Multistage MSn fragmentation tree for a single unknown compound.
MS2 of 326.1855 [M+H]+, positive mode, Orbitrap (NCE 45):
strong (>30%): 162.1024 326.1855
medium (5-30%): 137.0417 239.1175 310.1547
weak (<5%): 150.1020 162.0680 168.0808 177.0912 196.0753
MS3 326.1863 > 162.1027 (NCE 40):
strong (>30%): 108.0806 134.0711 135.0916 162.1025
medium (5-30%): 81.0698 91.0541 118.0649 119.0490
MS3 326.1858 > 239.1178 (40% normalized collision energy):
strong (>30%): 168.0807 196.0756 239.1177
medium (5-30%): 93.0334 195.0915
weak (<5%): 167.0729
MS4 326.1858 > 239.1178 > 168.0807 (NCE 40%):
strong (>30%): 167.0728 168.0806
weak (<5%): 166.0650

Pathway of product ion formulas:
C19H24N3O2+ -(C10H12O2)-> C9H12N3+
Question: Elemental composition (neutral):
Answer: C19H23N3O2
Question: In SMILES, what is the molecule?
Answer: COc1cc2c(cc1OC)CN(c1ncnc3c1CCCC3)CC2
Question: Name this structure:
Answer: 4-(6,7-dimethoxy-1,2,3,4-tetrahydroisoquinolin-2-yl)-5,6,7,8-tetrahydroquinazoline
